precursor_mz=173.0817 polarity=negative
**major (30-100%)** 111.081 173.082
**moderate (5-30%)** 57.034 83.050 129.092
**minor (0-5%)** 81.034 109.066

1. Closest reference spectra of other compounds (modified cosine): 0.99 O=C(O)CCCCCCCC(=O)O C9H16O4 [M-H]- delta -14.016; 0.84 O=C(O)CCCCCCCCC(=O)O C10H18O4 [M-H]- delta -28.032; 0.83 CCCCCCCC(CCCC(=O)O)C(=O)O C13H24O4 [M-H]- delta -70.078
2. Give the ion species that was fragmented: [M-H]-
3. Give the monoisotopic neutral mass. 174.0892
4. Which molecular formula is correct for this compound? C8H14O4
5. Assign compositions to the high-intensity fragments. 129.092 C7H13O2-, 111.081 C7H11O-, 83.050 C5H7O-
6. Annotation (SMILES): O=C(O)CCCCCCC(=O)O
7. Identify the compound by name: Octanedioic acid
8. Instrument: Orbitrap ID-X
9. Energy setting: merged NCE 20/30/60
